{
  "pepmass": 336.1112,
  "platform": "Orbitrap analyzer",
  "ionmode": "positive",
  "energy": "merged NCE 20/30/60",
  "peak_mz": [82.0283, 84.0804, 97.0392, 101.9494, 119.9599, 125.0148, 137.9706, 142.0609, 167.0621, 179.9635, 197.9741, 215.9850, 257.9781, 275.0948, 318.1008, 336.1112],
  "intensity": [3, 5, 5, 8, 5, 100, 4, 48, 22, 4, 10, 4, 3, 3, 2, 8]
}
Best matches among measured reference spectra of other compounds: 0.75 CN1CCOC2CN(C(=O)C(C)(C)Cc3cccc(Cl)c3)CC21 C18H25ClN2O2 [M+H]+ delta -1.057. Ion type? [M+H]+. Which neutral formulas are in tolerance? C16H18ClN3O3 (+0.8 ppm), C10H21F3N3O2PS (-1.5 ppm), C10H19ClN7O2P (+3.8 ppm), C13H25Cl2F2NS (-4.1 ppm); 34 CHNOPSFCl formulas within 5 ppm. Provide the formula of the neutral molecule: C16H18ClN3O3. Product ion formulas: 167.0621 C10H12Cl+; 142.0609 C5H8N3O2+; 125.0148 C7H6Cl+; 97.0392 C4H5N2O+; 84.0804 C5H10N+. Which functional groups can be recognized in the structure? amide; benzene ring; pyrimidine; aryl chloride. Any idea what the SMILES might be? CCCC(C(=O)NCc1cc(=O)[nH]c(=O)[nH]1)c1ccc(Cl)cc1.
